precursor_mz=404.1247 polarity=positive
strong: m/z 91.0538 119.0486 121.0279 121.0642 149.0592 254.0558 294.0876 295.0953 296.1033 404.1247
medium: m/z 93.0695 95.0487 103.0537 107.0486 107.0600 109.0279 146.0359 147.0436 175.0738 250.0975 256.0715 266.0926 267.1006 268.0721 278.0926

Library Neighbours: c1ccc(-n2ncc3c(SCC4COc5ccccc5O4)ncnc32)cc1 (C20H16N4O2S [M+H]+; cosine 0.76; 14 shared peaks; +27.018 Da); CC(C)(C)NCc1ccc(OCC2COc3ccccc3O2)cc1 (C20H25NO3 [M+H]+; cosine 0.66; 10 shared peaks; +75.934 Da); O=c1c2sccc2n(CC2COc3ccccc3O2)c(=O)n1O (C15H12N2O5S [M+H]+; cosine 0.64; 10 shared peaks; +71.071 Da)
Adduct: [M+H]+
Formula: C22H17N3O5
Fragments: 296.1033 C16H14N3O3+; 294.0876 C16H12N3O3+; 254.0558 C13H8N3O3+; 149.0592 C9H9O2+; 121.0642 C8H9O+; 121.0279 C7H5O2+; 119.0486 C8H7O+; 91.0538 C7H7+
Smiles: O=C(Nc1cnn(CC2COc3ccccc3O2)c1)c1cc(=O)c2ccccc2o1
Instrument: Orbitrap ID-X
Collision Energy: NCE 45
